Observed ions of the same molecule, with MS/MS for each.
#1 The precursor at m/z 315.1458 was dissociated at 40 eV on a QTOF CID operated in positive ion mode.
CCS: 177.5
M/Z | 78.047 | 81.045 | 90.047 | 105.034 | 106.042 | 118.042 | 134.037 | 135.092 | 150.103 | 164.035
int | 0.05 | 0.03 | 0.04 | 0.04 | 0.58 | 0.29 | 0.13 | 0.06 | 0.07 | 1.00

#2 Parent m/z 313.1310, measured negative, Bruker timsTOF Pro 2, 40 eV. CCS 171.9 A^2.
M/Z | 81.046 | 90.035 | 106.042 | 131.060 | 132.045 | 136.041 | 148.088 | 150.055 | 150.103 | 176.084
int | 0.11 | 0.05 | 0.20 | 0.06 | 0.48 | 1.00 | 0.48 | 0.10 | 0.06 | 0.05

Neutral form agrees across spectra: 314.1385 from 315.1458 as [M+H]+; 314.1383 from 313.1310 as [M-H]-.
Composition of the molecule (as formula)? C16H18N4O3. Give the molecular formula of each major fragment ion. from the [M+H]+ precursor, 164.035 C8H6NO3+; 150.103 C8H12N3+; 134.037 C6H4N3O+; 118.042 C6H4N3+; 106.042 C5H4N3+. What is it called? 1-(3-methyl-4-nitrobenzoyl)-3-(1H-pyrazol-5-yl)piperidine. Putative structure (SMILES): Cc1cc(C(=O)N2CCCC(c3ccn[nH]3)C2)ccc1[N+](=O)[O-].
